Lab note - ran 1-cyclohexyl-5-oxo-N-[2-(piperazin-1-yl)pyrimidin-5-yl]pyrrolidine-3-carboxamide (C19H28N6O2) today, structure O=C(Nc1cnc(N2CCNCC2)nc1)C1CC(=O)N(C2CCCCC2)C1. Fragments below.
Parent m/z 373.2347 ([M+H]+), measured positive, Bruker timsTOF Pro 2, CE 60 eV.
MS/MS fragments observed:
137.0829 13 C6H9N4+
163.0619 9 C7H7N4O+
163.0983 4 C8H11N4+
191.0933 100 C9H11N4O+
217.1090 5 C11H13N4O+
219.0883 25 C10H11N4O2+
231.0882 13 C11H11N4O2+
234.1357 4 C11H16N5O+
Ion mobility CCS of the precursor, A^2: 185.2
